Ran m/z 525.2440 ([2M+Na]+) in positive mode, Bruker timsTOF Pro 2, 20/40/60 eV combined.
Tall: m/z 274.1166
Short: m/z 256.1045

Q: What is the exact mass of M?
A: 251.1270
Q: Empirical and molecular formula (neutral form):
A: C12H17N3O3
Q: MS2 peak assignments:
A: 274.1166 C12H17N3NaO3+
